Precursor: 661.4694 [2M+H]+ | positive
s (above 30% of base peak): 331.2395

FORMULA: C20H30N2O2
INSTRUMENT: Bruker timsTOF Pro 2
COLLISION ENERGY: 20 eV
CCS: 268.0
